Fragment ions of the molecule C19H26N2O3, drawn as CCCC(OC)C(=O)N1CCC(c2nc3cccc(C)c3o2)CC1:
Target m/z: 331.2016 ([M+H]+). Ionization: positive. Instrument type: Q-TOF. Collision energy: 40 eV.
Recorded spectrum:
82.066 62
87.081 259
94.065 160
96.081 79
122.060 190
134.060 98
134.097 51
138.128 332
149.120 61
172.076 77
174.092 551
184.076 43
185.083 45
186.092 432
200.108 886
215.118 124
217.134 959
228.139 131
243.114 455
271.182 999
CCS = 182.6
